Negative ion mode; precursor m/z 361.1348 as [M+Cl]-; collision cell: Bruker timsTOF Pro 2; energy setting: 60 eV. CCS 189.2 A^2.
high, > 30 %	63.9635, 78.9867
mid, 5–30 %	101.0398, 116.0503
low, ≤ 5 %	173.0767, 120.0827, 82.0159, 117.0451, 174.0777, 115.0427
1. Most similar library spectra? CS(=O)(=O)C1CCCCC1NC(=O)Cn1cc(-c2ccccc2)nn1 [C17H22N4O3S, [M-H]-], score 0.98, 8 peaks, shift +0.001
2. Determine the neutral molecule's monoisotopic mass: 326.1664
3. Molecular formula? C16H26N2O3S
4. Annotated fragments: 101.0398 C8H5-, 78.9867 CH3O2S-, 63.9635 O2S-
5. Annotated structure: CCc1cccc(NC(=O)CN(CCS(C)(=O)=O)C(C)C)c1
